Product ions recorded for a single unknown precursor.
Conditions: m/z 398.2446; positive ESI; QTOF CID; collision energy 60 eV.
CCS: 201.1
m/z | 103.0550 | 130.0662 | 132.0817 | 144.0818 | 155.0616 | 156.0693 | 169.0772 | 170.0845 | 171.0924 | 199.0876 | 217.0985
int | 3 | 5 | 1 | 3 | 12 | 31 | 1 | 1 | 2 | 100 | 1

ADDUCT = [M+H]+
FORMULA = C23H31N3O3
SMILES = C1CCOC(COC2CCN(C(=O)c3cc(C)n(-c4ccc(C)cc4)n3)CC2)C1
